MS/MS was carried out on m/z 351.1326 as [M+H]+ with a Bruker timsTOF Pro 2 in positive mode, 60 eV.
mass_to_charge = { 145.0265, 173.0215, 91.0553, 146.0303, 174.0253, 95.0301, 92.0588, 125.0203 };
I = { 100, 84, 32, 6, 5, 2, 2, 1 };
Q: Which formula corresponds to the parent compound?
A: C18H17F3N2O2
Q: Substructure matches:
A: amide, benzene ring, trifluoromethyl
Q: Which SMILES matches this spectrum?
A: CC(NC(=O)c1ccccc1C(F)(F)F)C(=O)NCc1ccccc1
